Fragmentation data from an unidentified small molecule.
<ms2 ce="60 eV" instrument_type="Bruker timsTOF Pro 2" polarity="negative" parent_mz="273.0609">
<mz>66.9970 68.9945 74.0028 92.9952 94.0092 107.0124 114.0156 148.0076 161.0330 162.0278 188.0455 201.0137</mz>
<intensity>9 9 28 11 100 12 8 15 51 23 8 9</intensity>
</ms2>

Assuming [M-H]-, subtracting the adduct gives 273.0609 + 1.0073 = 274.0682 Da for the neutral.
Mass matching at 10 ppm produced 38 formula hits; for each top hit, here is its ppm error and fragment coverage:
C11H13F2N2O2P -0.3 ppm, 90%
C10H9F3N4O2 +1.5 ppm, 97%
C10H12F2N4OS -6.6 ppm, 90%
Under C10H9F3N4O2, m/z 68.9945 reads as CF3-; under C11H13F2N2O2P it has no valid formula.
The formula C10H9F3N4O2 best accounts for the observed fragments, at +1.5 ppm and RDBE 7.
MS2 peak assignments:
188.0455 C9H6N3O2-, loss of CH2F3N
162.0278 C5H3F3N3-, loss of C5H5NO2
161.0330 C6H4F3N2-, loss of C4H4N2O2
114.0156 C5H2F2N-, loss of C5H6FN3O2
74.0028 C5N-, loss of C5H8F3N3O2
68.9945 CF3-, loss of C9H8N4O2
Spectrum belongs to 1-methyl-3-{[6-(trifluoromethyl)pyridazin-3-yl]amino}pyrrolidine-2,5-dione (C10H9F3N4O2); structure given as CN1C(=O)CC(Nc2ccc(C(F)(F)F)nn2)C1=O.
WARNING: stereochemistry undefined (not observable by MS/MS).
